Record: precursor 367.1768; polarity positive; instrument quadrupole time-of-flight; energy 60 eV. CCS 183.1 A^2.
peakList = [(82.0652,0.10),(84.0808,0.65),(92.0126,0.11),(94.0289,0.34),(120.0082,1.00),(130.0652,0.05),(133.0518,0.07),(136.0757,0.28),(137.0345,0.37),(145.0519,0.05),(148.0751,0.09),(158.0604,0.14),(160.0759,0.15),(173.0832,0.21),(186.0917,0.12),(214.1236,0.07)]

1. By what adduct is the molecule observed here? [M+H]+
2. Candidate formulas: C14H27ClF4N2O2 (-0.5 ppm), C20H22N4O3 (+0.9 ppm), C16H26F3N2O2P (+3.1 ppm), C20H25ClF2N2 (+5.7 ppm), C18H21F3N4O (+7.6 ppm); 65 CHNOPSFCl formulas within 10 ppm
3. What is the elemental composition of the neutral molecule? C20H22N4O3
4. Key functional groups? amide; methoxy; benzene ring; indole; piperidine
5. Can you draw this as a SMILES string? COc1ccc2[nH]cc(C3CCN(C(=O)c4cc(C(N)=O)c[nH]4)CC3)c2c1
